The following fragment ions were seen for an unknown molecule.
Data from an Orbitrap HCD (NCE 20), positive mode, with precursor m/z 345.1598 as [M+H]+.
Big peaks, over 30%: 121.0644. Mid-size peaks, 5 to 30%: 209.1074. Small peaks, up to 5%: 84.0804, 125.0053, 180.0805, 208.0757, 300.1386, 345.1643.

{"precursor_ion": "C22H21N2O2+", "diagnostic_ions": "121.0644 = methoxybenzyl", "formula": "C22H20N2O2", "smiles": "c1ccc2c(c1)C(N)C(=O)N(Cc1ccc(OC)cc1)c1ccccc1-2", "name": "7-Amino-5-(4-methoxybenzyl)-5,7-dihydro-6H-dibenzo[b,d]azepin-6-one"}
